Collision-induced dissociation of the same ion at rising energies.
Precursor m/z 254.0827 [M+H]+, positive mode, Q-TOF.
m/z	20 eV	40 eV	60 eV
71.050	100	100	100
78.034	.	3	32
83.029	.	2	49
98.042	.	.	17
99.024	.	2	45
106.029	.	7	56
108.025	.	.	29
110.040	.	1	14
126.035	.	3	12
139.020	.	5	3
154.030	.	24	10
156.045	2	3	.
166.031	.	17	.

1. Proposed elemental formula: C12H12FNO4
2. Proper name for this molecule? 4-fluoro-3-[(2S)-oxolane-2-amido]benzoic acid
3. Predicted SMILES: O=C(O)c1ccc(F)c(NC(=O)C2CCCO2)c1
